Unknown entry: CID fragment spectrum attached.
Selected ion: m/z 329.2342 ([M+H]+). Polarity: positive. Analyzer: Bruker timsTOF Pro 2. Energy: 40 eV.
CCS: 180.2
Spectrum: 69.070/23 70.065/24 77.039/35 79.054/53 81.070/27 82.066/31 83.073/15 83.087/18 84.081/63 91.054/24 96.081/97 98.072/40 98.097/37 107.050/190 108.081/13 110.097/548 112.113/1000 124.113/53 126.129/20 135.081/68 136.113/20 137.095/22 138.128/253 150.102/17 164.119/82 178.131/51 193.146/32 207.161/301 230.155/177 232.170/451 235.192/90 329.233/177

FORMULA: C19H28N4O
GROUPS: tertiary amine, benzene ring, piperidine
SMILES: Cc1nc(C)n(CC2CCCN(CCCOc3ccccc3)C2)n1
NAME: 3-[(3,5-dimethyl-1H-1,2,4-triazol-1-yl)methyl]-1-(3-phenoxypropyl)piperidine
